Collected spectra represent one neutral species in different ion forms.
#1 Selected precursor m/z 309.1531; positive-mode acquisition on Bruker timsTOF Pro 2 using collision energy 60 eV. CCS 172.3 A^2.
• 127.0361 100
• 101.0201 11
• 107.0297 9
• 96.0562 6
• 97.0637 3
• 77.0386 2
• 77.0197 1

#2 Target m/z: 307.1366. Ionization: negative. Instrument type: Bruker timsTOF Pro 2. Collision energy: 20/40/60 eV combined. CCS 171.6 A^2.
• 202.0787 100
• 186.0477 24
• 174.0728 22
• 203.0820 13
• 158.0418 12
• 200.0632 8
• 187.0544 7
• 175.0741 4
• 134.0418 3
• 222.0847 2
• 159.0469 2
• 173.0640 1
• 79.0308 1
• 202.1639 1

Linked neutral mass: 308.1458 from 309.1531 as [M+H]+, 308.1439 from 307.1366 as [M-H]-
Formula	C15H18F2N4O
Fragments	from the [M+H]+ precursor, 127.0361 C7H5F2+, 107.0297 C7H4F+, 96.0562 C4H6N3+
Smiles	Cc1cnn(Cc2cc(F)ccc2F)c1NC(=O)NC(C)C
